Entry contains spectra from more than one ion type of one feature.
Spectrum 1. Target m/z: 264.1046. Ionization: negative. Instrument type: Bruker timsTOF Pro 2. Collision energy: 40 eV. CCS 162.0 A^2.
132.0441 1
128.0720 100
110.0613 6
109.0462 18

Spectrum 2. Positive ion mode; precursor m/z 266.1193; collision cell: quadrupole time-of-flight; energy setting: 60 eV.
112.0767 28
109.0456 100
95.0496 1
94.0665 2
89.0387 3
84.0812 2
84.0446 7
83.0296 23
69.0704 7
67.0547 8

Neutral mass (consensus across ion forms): 265.1119 from 264.1046 as [M-H]-; 265.1120 from 266.1193 as [M+H]+
{"formula": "C14H16FNO3", "fragments": "from the [M+H]+ precursor, 112.0767 C6H10NO+; 109.0456 C7H6F+; 84.0446 C4H6NO+; 69.0704 C5H9+; 67.0547 C5H7+", "smiles": "O=C(Cc1ccccc1F)NC1CCC(C(=O)O)C1"}
